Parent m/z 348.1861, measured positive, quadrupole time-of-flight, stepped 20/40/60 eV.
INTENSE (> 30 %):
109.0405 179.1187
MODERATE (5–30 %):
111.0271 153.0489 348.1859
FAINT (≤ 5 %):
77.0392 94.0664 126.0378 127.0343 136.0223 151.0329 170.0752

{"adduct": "[M+H]+", "formula": "C17H25N5OS", "smiles": "CCC(CC)n1ncc(C(=O)NC2CCc3nc(N)sc3C2)c1C"}
